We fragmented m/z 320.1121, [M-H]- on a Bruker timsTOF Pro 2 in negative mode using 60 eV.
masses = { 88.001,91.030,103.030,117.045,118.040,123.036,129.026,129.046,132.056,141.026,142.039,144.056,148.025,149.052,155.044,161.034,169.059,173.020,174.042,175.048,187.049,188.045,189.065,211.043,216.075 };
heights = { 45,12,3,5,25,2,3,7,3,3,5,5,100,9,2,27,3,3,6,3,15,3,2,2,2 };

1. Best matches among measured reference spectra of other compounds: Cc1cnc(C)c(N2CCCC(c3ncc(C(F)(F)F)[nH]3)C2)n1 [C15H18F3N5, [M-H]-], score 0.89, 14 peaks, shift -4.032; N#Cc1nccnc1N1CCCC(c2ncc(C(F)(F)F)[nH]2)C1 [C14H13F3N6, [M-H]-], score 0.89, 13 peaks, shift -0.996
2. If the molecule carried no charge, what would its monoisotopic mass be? 321.1201
3. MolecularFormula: C15H14F3N5
4. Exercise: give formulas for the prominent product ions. 187.049 C8H6F3N2-; 161.034 C6H4F3N2-; 148.025 C5H3F3N2-; 118.040 C6H4N3-; 91.030 C5H3N2-
5. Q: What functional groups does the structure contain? nitrile; pyridine; piperidine; imidazole; trifluoromethyl
6. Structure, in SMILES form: N#Cc1ccnc(N2CCCC(c3ncc(C(F)(F)F)[nH]3)C2)c1
7. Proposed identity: 2-{3-[5-(trifluoromethyl)-1H-imidazol-2-yl]piperidin-1-yl}pyridine-4-carbonitrile
